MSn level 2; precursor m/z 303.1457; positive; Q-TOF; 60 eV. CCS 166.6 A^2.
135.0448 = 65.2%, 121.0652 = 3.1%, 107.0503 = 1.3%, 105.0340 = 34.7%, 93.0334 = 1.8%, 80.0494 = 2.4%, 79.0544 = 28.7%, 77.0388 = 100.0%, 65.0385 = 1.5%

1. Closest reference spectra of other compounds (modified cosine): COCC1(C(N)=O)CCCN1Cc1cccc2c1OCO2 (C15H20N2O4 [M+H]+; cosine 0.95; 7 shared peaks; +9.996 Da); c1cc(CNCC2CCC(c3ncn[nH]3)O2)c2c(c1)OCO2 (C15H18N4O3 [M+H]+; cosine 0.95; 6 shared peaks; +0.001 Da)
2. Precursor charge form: [M+H]+
3. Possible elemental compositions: C7H20ClFN8O2 (+0.8 ppm), C14H26Cl2F2 (+1.5 ppm), C15H18N4O3 (+1.8 ppm); 33 CHNOPSFCl formulas within 10 ppm
4. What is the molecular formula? C15H18N4O3
5. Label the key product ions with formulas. 135.0448 C8H7O2+; 121.0652 C8H9O+; 105.0340 C7H5O+; 79.0544 C6H7+; 77.0388 C6H5+
6. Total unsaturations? 9
7. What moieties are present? methoxy; tertiary amine; benzene ring; pyrrolidine
8. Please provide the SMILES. COC1CN(Cc2cccc3c2OCO3)CC1c1c[nH]nn1
